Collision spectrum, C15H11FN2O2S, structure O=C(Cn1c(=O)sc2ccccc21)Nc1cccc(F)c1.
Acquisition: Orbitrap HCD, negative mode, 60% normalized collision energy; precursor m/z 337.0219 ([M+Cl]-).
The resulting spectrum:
[134.006,0.11] [136.022,1.00] [150.001,0.18]
